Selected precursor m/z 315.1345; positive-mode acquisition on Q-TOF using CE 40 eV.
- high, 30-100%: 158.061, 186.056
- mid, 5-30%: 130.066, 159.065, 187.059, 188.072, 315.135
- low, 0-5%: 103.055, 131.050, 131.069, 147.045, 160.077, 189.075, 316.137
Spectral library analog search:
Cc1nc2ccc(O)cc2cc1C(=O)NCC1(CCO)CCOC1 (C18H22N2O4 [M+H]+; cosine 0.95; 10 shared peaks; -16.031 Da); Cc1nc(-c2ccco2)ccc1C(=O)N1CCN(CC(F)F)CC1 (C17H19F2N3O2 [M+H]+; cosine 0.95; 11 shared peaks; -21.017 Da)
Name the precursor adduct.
[M+H]+
Molecular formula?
C17H18N2O4
Major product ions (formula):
188.072 C11H10NO2+, 186.056 C11H8NO2+, 158.061 C10H8NO+
Double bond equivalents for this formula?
10
Inferred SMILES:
Cc1nc(-c2ccco2)ccc1C(=O)N1CCCC(C(=O)O)C1
So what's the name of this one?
(3S)-1-[6-(furan-2-yl)-2-methylpyridine-3-carbonyl]piperidine-3-carboxylic acid
